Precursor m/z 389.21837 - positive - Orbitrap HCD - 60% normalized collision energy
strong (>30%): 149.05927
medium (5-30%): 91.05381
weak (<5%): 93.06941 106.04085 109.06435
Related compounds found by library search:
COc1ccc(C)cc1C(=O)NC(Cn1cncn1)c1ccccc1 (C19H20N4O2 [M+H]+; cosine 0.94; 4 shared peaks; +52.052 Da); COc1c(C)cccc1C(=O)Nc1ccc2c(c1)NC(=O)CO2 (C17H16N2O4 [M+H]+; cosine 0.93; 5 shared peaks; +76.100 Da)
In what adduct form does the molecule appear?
[M+H]+
Candidate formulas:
C20H28N4O4 (+0.1 ppm), C18H36ClF2O2P (+0.4 ppm), C16H35F2N2O2PS (-3.6 ppm), C10H29FN10O3S (-4.6 ppm), C19H33ClN2O4 (-4.6 ppm); 36 CHNOPSFCl formulas within 5 ppm
What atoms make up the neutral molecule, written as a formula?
C20H28N4O4
Best-matching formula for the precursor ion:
C20H29N4O4+
Can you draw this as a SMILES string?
COc1cc(C)ccc1C(=O)N1CCC2(NC(=O)CCNC(N)=O)CCCC12
